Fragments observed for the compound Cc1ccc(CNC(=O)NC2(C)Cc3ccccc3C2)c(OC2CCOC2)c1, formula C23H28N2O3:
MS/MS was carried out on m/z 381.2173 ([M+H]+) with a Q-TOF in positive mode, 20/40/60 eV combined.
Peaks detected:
{"mz_values": [191.1073,173.0967,158.0730,149.0963,148.1126,147.0810,145.1017,135.0808,131.0856,130.0778,123.0808,121.0651,119.0858,105.0703,91.0546,69.0337], "intensity_values": [997,999,158,76,116,220,271,382,231,151,497,118,176,129,124,88], "ion": ["C12H15O2+","C12H13O+","C11H10O+","C10H13O+","C10H14N+","C10H11O+","C11H13+","C9H11O+","C10H11+","C10H10+","C8H11O+","C8H9O+","C9H11+","C8H9+","C7H7+","C4H5O+"]}
Collision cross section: 189.0
